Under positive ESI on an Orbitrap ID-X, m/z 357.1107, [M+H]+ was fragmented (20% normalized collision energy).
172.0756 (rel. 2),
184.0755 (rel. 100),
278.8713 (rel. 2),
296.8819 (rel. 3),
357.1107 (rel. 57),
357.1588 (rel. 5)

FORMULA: C18H17ClN4O2
SMILES: CCn1cc(Cl)c(C(=O)NCc2cccnc2Oc2ccccc2)n1
NAME: 4-CHLORO-1-ETHYL-N-[(2-PHENOXYPYRIDIN-3-YL)METHYL]-1H-PYRAZOLE-3-CARBOXAMIDE
